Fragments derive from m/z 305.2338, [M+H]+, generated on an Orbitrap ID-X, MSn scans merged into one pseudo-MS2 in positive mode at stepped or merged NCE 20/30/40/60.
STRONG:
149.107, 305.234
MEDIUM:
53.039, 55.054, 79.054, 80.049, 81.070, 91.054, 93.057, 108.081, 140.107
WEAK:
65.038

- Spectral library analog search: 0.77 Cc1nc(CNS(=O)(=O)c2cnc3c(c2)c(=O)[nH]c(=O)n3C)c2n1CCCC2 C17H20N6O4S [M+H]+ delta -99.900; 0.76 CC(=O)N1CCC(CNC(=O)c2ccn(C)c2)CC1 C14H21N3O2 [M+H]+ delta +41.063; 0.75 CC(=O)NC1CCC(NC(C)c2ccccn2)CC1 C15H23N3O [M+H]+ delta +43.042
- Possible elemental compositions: C17H28N4O (+0.7 ppm), C17H36S2 (+2.2 ppm), C14H29FN4O2 (-3.1 ppm), C15H33N2O2P (-4.7 ppm)
- Suggest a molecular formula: C17H28N4O
- Which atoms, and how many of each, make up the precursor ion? C17H29N4O+
- What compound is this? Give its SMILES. Cc1nc(CNC(=O)C2CCN(C)C(C)C2)c2n1CCCC2
